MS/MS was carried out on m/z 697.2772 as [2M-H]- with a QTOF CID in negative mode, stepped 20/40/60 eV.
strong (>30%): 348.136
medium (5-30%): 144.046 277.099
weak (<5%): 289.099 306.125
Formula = C20H19N3O3
Fragments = 348.136 C20H18N3O3-; 289.099 C18H13N2O2-; 277.099 C17H13N2O2-; 144.046 C9H6NO-
Smiles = O=C(NC(CNC(C)=O)c1ccccc1)c1c[nH]c(=O)c2ccccc12
Name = N-{2-[(1-oxo-1,2-dihydroisoquinolin-4-yl)formamido]-2-phenylethyl}acetamide
